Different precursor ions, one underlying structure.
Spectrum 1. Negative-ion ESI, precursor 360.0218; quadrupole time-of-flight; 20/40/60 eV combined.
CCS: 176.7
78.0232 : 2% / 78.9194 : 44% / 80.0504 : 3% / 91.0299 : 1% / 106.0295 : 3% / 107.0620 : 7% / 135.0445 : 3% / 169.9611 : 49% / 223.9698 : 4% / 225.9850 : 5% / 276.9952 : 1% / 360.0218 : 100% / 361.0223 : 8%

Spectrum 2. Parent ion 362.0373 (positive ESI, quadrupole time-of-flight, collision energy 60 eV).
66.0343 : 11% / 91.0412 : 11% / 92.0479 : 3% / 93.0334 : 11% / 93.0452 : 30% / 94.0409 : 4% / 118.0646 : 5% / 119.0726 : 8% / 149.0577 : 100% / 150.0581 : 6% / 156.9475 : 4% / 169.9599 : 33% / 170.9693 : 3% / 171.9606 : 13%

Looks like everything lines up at 361.0291 from 360.0218 as [M-H]-; 361.0300 from 362.0373 as [M+H]+ neutral.
formula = C13H12BrN7O
fragments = from the [M+H]+ precursor, 169.9599 C6H5BrN+; 149.0577 C5H5N6+; 119.0726 C8H9N+; 118.0646 C8H8N+; 91.0412 C6H5N+
smiles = O=C(CCNc1ccc2nnnn2n1)Nc1ccc(Br)cc1
